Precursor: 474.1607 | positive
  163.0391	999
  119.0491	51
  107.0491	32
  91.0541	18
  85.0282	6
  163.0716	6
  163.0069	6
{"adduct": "[M+NH4]+", "formula": "C20H24O12", "fragments": "163.0391 C9H7O3+; 119.0491 C8H7O+", "class": "Coumarins and derivatives / Coumarin glycosides", "smiles": "c1cc2ccc(=O)oc2cc1OC1OC(COC2OCC(O)C(O)C2O)C(O)C(O)C1O", "reported_from": "Stellera chamaejasme", "instrument": "Orbitrap ID-X", "collision_energy": "60% (normalized)"}
